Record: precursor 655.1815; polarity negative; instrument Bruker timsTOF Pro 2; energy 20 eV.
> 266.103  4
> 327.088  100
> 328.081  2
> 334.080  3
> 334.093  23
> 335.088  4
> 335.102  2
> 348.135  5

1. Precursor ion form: [2M-H]-
2. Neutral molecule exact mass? 328.0947
3. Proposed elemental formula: C14H12F4N4O
